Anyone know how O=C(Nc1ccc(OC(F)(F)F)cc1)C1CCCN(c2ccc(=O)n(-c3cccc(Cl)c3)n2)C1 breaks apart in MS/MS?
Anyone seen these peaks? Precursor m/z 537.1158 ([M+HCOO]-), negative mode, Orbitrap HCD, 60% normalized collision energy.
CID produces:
HIGH [over 30%] at m/z 84.9900 176.0320 246.0428.
MID [5 to 30%] at m/z 93.0453 110.0405 126.0109 205.0160.
